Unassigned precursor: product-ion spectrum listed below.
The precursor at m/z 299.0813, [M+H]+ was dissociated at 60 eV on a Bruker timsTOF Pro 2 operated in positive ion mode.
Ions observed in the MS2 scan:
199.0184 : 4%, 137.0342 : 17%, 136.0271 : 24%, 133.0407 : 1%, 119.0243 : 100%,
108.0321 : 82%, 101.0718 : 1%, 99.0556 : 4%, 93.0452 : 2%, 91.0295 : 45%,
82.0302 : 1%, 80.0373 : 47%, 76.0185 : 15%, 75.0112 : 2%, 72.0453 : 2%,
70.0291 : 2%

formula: C11H14N4O4S
smiles: CS(=O)(=O)c1ccc(NC(=O)N2CCNC(=O)C2)cn1
